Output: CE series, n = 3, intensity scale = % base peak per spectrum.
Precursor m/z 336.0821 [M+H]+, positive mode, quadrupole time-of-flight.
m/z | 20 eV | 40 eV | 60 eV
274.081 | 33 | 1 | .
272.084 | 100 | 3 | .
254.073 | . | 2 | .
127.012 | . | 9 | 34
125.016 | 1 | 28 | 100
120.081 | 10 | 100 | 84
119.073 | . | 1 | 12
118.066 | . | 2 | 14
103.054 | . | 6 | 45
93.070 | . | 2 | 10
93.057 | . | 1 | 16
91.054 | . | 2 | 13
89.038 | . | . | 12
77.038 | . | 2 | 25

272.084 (C16H15ClNO+) is most intense at low collision energy but is overtaken by 125.016 (C7H6Cl+) at high collision energy.
FRAGMENTS: 272.084 C16H15ClNO+, 125.016 C7H6Cl+, 120.081 C8H10N+, 119.073 C8H9N+, 118.066 C8H8N+, 103.054 C8H7+, 93.070 C7H9+, 91.054 C7H7+
FORMULA: C17H18ClNO2S
SMILES: Cc1c(CS(C)=O)cccc1NC(=O)Cc1cccc(Cl)c1
